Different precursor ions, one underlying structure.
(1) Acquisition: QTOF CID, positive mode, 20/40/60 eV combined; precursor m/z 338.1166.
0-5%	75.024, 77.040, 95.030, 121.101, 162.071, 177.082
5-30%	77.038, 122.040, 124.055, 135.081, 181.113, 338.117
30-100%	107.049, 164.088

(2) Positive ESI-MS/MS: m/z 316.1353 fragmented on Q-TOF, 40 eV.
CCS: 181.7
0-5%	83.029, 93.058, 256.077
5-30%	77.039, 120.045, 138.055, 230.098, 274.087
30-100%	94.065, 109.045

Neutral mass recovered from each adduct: 315.1274 from 338.1166 as [M+Na]+, 315.1280 from 316.1353 as [M+H]+.
1. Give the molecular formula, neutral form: C18H18FNO3
2. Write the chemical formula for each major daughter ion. from the [M+Na]+ precursor, 124.055 C7H7FN+; 122.040 C7H5FN+; 107.049 C7H7O+; 95.030 C6H4F+; 77.038 C6H5+
3. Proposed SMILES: CC(C)OC(=O)c1ccc(NC(=O)Cc2ccccc2F)cc1
